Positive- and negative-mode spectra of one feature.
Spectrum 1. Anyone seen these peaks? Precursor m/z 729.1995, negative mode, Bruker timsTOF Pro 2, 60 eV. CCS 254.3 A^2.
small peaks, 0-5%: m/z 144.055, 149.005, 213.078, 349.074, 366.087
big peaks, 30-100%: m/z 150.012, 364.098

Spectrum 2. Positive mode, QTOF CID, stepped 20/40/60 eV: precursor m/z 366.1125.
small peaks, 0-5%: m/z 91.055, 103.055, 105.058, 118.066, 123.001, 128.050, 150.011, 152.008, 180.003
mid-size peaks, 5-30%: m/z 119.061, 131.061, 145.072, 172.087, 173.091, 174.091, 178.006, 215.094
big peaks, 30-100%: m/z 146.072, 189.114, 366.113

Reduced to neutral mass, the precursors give 365.1034 from 729.1995 as [2M-H]-, 365.1052 from 366.1125 as [M+H]+.
Q: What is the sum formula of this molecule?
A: C19H16ClN5O
Q: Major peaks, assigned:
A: from the [M+H]+ precursor, 189.114 C10H13N4+; 178.006 C9H5ClNO+; 172.087 C10H10N3+; 131.061 C8H7N2+
Q: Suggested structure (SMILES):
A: CC(NC(=O)c1cc2c(Cl)cccc2[nH]1)c1ccc(-n2cncn2)cc1
